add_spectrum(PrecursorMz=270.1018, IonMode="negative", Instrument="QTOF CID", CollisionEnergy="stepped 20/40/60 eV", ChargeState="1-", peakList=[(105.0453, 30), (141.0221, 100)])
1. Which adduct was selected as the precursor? [M-H]-
2. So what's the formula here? C12H18ClN3O2
3. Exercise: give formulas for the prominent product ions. 141.0221 C6H6ClN2-; 105.0453 C6H5N2-
4. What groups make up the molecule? alcohol; urea; pyridine; aryl chloride
5. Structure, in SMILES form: Cc1nccc(NC(=O)NC(CO)C(C)C)c1Cl
